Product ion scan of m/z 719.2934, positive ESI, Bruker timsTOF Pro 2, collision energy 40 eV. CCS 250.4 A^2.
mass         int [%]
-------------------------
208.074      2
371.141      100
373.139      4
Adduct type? [2M+Na]+
Chemical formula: C18H24N2O3S
